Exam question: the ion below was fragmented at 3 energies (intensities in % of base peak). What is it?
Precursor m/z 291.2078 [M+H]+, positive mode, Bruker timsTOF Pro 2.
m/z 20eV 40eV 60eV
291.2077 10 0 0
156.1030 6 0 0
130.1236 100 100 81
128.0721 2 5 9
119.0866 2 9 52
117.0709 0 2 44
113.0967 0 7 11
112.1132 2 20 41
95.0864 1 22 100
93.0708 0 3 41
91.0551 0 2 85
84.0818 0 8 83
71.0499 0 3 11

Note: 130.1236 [C7H16NO+] is the top peak at low CE, replaced by 95.0864 [C7H11+] once the energy is high.
Assigned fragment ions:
130.1236 C7H16NO+, 119.0866 C9H11+, 117.0709 C9H9+, 113.0967 C7H13O+, 112.1132 C7H14N+, 95.0864 C7H11+, 93.0708 C7H9+, 91.0551 C7H7+
Empirical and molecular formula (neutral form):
C17H26N2O2
SMILES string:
Cc1ccc(CCNC(=O)N2CCCCC2CCO)cc1
State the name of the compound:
2-(2-hydroxyethyl)-N-[2-(4-methylphenyl)ethyl]piperidine-1-carboxamide
